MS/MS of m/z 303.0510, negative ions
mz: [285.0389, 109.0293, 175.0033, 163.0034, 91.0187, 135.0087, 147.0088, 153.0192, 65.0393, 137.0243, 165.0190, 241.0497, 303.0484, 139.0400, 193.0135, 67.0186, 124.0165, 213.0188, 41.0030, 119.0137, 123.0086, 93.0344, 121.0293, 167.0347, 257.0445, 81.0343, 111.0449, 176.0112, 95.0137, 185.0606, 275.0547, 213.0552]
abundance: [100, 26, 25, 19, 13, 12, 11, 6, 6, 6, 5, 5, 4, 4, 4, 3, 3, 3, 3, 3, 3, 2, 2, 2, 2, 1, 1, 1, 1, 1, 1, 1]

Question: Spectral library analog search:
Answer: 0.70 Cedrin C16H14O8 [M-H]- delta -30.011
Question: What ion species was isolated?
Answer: [M-H]-
Question: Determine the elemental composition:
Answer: C15H12O7
Question: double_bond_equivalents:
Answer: 10
Question: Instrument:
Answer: Orbitrap ID-X
Question: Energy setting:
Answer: merged NCE 15/20/60
